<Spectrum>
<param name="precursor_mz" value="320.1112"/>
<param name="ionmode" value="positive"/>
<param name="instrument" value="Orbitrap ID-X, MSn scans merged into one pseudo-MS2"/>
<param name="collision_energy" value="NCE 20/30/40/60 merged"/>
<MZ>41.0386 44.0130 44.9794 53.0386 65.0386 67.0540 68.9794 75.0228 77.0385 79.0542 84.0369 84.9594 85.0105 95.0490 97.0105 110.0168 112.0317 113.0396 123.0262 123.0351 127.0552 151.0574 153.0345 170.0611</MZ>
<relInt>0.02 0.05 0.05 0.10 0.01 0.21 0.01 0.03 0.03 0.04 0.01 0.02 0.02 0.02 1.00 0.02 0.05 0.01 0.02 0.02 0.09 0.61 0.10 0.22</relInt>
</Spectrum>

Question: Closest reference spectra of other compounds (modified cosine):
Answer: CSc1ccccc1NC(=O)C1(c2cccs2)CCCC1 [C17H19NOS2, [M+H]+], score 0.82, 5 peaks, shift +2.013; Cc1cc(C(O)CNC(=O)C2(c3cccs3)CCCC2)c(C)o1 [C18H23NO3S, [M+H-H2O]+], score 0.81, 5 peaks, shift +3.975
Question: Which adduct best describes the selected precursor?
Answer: [M+H]+
Question: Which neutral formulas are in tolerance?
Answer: C17H18FNO2S (-1.0 ppm), C11H17F4NO5 (-1.1 ppm), C11H18ClN5O4 (-2.5 ppm), C11H24Cl2FN3S (-4.0 ppm); 25 CHNOPSFCl formulas within 5 ppm
Question: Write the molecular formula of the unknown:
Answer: C17H18FNO2S
Question: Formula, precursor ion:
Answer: C17H19FNO2S+
Question: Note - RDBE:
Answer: 9
Question: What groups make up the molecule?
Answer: amide, methoxy, benzene ring, thiophene, aryl fluoride
Question: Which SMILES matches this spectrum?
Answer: COc1ccc(C(=O)NC2(c3cccs3)CCCC2)cc1F
